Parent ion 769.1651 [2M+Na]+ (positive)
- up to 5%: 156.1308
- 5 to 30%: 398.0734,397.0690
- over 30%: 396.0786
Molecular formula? C21H15N3O2S. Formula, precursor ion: C42H30N6NaO4S2+. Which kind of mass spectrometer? Bruker timsTOF Pro 2. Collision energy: 60 eV. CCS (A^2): 267.2.
